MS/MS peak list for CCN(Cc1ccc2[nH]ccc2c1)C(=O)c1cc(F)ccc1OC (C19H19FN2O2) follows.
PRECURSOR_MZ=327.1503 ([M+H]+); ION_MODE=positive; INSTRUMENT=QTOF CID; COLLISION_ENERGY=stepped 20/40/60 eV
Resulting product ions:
77.0386 (38, C6H5+), 103.0546 (52), 130.0657 (999), 153.0353 (84, C8H6FO2+), 198.0933 (25, C10H13FNO2+)
Collision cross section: 175.9
